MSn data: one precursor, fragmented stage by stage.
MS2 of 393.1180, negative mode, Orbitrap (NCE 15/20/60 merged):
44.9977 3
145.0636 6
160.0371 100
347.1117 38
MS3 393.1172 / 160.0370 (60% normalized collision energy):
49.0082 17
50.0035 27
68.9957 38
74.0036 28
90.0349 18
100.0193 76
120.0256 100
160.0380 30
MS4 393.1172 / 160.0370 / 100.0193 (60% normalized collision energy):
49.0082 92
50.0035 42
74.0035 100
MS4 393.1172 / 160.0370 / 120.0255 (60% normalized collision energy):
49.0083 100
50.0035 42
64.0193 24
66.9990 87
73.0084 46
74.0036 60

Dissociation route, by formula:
C18H16F3N4O3-, minus C11H11N3O3 gives C7H5F3N-, minus F3H3 gives C7H2N-
C18H16F3N4O3-, minus C11H11N3O3 gives C7H5F3N-, minus F2H2 gives C7H3FN-
1. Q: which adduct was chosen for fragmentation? [M+HCOO]-
2. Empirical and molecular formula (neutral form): C17H15F3N4O
3. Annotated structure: Cc1nc2cc(NC(=O)Nc3cccc(C(F)(F)F)c3)ccc2n1C
